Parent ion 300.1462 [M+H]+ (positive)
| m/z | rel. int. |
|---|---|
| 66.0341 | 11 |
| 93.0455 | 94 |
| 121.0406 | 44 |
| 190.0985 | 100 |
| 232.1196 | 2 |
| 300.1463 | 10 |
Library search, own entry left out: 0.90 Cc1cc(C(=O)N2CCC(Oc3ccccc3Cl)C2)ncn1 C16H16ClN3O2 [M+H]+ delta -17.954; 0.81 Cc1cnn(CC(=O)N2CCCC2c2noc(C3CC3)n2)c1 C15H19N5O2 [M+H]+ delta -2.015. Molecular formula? C15H17N5O2. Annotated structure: Cc1cnc(C(=O)N2CCCC2c2noc(C3CC3)n2)cn1. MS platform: Bruker timsTOF Pro 2. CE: 20/40/60 eV combined. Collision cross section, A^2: 168.7.
